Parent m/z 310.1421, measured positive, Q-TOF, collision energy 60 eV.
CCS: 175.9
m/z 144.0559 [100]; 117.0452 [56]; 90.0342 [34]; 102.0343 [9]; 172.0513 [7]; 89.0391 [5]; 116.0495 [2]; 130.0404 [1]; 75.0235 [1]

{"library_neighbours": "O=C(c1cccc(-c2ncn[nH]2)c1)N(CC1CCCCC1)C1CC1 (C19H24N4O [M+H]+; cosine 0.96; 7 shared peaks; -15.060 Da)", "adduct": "[M+H]+", "candidate_formulas": "C9H20ClF4N5 (+1.6 ppm), C13H24ClNO5 (+1.7 ppm), C12H24NO6P (+2.3 ppm), C15H15N7O (+3.3 ppm), C10H15F4N7 (+7.5 ppm); 34 CHNOPSFCl formulas within 10 ppm", "formula": "C15H15N7O", "fragments": "172.0513 C9H6N3O+, 144.0559 C8H6N3+, 102.0343 C7H4N+, 90.0342 C6H4N+, 89.0391 C7H5+", "groups": "amide, benzene ring", "smiles": "c1(-c2cccc(C(=O)Nc3nnc4n3CCCC4)c2)ncn[nH]1"}
